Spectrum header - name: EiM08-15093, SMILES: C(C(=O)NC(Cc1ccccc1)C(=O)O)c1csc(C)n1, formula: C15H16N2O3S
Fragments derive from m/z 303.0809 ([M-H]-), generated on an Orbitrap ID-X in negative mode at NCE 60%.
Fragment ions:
strong (>30%): 72.0083 [C2H2NO2-] 147.0439 [C9H7O2-]
medium (5-30%): 70.9953 91.0545 [C7H7-] 164.0704 [C9H10NO2-]
weak (<5%): 41.9979 [CNO-] 94.0290 103.0544 [C8H7-]
